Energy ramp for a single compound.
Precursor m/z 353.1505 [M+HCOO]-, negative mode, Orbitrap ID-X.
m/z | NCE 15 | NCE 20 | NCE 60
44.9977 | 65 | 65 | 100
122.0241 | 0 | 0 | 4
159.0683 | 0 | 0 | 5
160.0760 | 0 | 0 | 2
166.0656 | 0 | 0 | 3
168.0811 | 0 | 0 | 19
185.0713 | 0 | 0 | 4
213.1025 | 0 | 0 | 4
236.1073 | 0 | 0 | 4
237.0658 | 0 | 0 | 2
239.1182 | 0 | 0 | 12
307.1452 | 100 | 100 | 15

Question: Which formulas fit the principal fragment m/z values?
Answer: 307.1452 C19H19N2O2-, 239.1182 C15H15N2O-, 168.0811 C12H10N-
Question: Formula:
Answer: C19H20N2O2
Question: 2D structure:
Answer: C(=O)(c1cccc(NC(=O)C2CC2)c1)N(CC)c1ccccc1
